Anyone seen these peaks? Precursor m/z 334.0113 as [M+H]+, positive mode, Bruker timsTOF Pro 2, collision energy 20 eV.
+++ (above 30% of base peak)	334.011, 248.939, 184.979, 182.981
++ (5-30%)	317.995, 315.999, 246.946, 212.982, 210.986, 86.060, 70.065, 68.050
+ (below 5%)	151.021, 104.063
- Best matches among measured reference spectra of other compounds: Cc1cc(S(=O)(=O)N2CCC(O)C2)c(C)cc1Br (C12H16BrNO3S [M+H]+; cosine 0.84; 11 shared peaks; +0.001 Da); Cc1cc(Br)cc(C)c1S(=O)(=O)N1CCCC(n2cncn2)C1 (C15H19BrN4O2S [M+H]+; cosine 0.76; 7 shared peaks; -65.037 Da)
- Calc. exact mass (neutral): 333.0034
- what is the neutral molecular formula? C12H16BrNO3S
- Calc. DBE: 5
- Tentative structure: Cc1cc(Br)cc(C)c1S(=O)(=O)N1CCC(O)C1
